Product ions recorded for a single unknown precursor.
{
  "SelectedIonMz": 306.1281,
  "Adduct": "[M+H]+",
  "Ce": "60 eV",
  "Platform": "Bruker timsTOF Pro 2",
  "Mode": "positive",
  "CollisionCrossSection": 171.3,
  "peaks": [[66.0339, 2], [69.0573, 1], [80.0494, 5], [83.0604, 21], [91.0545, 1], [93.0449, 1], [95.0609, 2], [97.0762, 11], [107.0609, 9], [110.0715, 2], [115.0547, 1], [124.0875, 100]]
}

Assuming [M+H]+, what neutral mass results? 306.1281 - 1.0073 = 305.1208 Da.
Accurate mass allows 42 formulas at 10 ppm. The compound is C15H19N3O2S (+3.4 ppm, 8 rings plus double bonds).
Which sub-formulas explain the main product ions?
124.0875 C6H10N3+, loss of C9H10O2S
107.0609 C6H7N2+, loss of C9H13NO2S
97.0762 C5H9N2+, loss of C10H11NO2S
80.0494 C5H6N+, loss of C10H14N2O2S
Give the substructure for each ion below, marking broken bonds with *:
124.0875 *Nc1c(C)c(C)nn1C
107.0609 *c1c(C)c(C)nn1C
All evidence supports C15H19N3O2S with the connectivity O=S(=O)(Nc1c(C)c(C)nn1C)c1ccc2c(c1)CCC2.
